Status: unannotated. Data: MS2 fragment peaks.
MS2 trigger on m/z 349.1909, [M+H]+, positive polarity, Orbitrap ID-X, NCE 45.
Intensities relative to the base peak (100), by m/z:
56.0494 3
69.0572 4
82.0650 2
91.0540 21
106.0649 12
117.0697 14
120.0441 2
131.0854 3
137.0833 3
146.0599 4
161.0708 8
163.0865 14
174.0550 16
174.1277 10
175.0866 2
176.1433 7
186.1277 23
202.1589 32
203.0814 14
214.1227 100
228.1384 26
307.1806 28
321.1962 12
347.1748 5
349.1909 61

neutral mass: 348.1838
precursor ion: C22H25N2O2+
fragments: 307.1806 C20H23N2O+, 228.1384 C15H18NO+, 214.1227 C14H16NO+, 203.0814 C11H11N2O2+, 202.1589 C14H20N+, 186.1277 C13H16N+, 174.0550 C10H8NO2+, 91.0540 C7H7+
diagnostic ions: 91.0540 = benzyl/tropylium
formula: C22H24N2O2
rdbe: 12
groups: imide, tertiary amine, benzene ring, piperidine
smiles: O=C1CC(N2CCC(Cc3ccccc3)CC2)C(=O)N1c1ccccc1
